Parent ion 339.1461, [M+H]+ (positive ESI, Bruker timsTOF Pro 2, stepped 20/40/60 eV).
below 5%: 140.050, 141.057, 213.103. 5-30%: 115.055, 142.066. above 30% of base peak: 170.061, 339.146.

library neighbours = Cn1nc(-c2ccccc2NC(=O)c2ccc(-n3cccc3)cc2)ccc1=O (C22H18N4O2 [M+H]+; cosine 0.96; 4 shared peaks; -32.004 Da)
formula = C18H18N4O3
fragments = 170.061 C11H8NO+, 142.066 C10H8N+
groups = amide; benzene ring; pyridine; morpholine
smiles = Cc1ccc2cccc(C(=O)N3CCOC(c4nnc(C)o4)C3)c2n1
